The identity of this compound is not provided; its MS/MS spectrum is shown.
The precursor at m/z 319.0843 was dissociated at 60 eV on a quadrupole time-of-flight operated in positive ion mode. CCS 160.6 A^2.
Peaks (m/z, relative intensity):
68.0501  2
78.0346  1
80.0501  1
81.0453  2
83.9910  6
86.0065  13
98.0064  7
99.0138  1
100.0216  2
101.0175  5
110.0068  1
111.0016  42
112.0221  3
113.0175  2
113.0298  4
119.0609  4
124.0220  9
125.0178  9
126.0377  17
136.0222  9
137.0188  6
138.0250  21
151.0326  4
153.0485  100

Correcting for [M+H]+, the parent compound comes out at 319.0843 - 1.0073 = 318.0770 Da.
formula_candidates=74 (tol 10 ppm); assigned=C12H13F3N4OS; error=+2.5 ppm; rdbe=7
Breaking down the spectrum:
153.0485 C7H9N2S+, loss of C5H5F3N2O
151.0326 C7H7N2S+, loss of C5H7F3N2O
138.0250 C6H6N2S+, loss of C6H8F3N2O
126.0377 C6H8NS+, loss of C6H6F3N3O
124.0220 C6H6NS+, loss of C6H8F3N3O
111.0016 C4H3N2S+, loss of C8H11F3N2O
98.0064 C4H4NS+, loss of C8H10F3N3O
Q: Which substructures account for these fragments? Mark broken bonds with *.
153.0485 *C1CCCN1c1nccs1
151.0326 *C1CCCN1c1nccs1
138.0250 *CCCN(*)c1nccs1
111.0016 *CN(*)c1nccs1
The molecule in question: 5-[1-(1,3-thiazol-2-yl)pyrrolidin-2-yl]-3-(3,3,3-trifluoropropyl)-1,2,4-oxadiazole (C12H13F3N4OS), SMILES c1(CCC(F)(F)F)noc(C2CCCN2c2nccs2)n1.
